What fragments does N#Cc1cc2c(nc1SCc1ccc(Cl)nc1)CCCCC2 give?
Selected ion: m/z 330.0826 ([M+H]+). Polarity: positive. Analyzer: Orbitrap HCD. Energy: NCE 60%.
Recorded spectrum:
**WEAK** 82.065; 91.042 [C6H5N+]; 204.072 [C11H12N2S+]; 246.102; 260.118
**MEDIUM** 90.034 [C6H4N+]; 109.052; 157.982 [C6H5ClNS+]; 173.107 [C11H13N2+]; 261.126; 262.134; 296.095; 297.103
**STRONG** 126.010 [C6H5ClN+]; 127.018 [C6H6ClN+]
